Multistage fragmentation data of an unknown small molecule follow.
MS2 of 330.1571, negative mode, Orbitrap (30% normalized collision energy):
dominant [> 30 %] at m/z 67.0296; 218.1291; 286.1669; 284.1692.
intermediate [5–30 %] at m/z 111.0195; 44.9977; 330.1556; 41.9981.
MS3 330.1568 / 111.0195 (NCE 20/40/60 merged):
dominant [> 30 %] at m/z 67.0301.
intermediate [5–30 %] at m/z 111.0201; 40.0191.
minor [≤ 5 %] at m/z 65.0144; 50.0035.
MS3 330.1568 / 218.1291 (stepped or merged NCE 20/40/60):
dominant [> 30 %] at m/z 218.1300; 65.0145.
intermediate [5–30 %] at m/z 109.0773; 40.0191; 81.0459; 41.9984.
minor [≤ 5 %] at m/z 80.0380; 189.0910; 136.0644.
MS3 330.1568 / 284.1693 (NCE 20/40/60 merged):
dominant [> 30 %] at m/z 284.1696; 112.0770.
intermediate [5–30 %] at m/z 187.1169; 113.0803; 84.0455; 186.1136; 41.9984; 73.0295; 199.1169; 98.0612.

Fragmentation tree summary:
C16H20N5O3-, minus C12H17N3O gives C4H3N2O2-
C16H20N5O3-, minus C4H4N2O2 gives C12H16N3O-
ADDUCT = [M-H]-
FORMULA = C16H21N5O3
SMILES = CCCc1cc(C(=O)N2CCC(n3cc(C(=O)O)cn3)CC2)n[nH]1
